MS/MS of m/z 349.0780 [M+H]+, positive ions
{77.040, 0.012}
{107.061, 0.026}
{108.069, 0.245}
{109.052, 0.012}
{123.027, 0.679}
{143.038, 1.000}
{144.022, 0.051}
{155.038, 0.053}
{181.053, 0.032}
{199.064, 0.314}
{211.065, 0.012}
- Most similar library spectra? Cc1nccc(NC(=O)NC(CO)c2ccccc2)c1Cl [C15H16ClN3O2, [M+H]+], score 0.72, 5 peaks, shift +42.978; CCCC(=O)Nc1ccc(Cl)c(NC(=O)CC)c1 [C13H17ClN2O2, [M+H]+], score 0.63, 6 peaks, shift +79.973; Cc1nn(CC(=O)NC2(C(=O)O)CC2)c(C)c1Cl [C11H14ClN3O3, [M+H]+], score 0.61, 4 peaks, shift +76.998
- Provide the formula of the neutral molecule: C17H17ClN2O2S
- Best-matching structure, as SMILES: CCC(=O)Nc1ccc(Cl)c(NC(=O)CSc2ccccc2)c1
- Instrument: Bruker timsTOF Pro 2
- Which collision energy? 40 eV
- Collision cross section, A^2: 182.1
